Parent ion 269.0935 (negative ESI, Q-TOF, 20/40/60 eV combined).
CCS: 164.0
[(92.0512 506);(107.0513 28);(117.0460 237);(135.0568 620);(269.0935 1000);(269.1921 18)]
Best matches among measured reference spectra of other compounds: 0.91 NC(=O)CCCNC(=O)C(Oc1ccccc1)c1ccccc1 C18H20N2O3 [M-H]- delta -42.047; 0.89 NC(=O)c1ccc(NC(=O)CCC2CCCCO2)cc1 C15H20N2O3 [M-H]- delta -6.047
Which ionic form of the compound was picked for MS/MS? [M-H]-
Formula: C15H14N2O3
Which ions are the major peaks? 135.0568 C7H7N2O-; 117.0460 C7H5N2-; 92.0512 C6H6N-
Number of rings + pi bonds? 10
Proposed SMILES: Cc1ccc(O)c(C(=O)Nc2ccc(C(N)=O)cc2)c1
Compound: N-(4-carbamoylphenyl)-2-hydroxy-5-methylbenzamide
